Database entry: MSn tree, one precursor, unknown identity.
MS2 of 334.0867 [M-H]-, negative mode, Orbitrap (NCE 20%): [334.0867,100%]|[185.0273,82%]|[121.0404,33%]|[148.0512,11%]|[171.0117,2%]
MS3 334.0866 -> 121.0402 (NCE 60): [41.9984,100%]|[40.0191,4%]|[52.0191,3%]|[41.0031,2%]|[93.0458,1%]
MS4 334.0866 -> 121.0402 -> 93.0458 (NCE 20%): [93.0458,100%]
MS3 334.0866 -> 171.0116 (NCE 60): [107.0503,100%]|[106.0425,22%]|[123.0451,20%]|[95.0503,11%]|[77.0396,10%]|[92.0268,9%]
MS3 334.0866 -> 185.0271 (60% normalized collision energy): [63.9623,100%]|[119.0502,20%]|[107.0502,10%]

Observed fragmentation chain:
C15H16N3O4S- -(C9H11NO3S)-> C6H5N2O- -(CO)-> C5H5N2-
C15H16N3O4S- -(C8H9N3O)-> C7H7O3S-
C15H16N3O4S- -(C7H7N3O)-> C8H9O3S-
{"formula": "C15H17N3O4S", "smiles": "COc1ccc(C)cc1S(=O)(=O)N1CCc2nc[nH]c(=O)c2C1"}
